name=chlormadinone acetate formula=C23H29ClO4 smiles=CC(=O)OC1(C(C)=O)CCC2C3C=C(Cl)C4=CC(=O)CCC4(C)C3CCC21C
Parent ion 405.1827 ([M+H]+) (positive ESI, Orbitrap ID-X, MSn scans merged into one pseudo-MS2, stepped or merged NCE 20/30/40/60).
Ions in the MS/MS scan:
peak_mz = 43.0176, 93.0699, 155.0854, 211.1115, 223.1479, 251.1426, 265.1583, 266.1660, 267.1737, 301.1355, 302.1431, 303.1510, 309.1851, 310.2163, 345.1622
Abundance = 31, 8, 8, 8, 16, 19, 16, 20, 100, 66, 17, 19, 67, 36, 29
ann = C2H3O+, C7H9+, C12H11+, C15H15O+, C17H19+, C18H19O+, C19H21O+, C19H22O+, C19H23O+, C19H22ClO+, C19H23ClO+, C19H24ClO+, C21H25O2+, -, C21H26ClO2+
